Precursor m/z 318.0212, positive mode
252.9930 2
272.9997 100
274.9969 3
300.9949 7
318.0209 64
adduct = [M+H]+
neutral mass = 317.0134
candidate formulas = C12H10Cl2FN3O2 (+1.6 ppm), C15H9Cl2N3O (+5.2 ppm), C18H5ClFN3 (-5.3 ppm); 76 CHNOPSFCl formulas within 10 ppm
formula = C12H10Cl2FN3O2
fragments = 300.9949 C12H8Cl2FN2O2+; 272.9997 C11H8Cl2FN2O+
smiles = NC(=O)C1CC(F)CN1c1nc2cc(Cl)cc(Cl)c2o1
instrument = Bruker timsTOF Pro 2
collision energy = 20 eV
ccs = 167.4
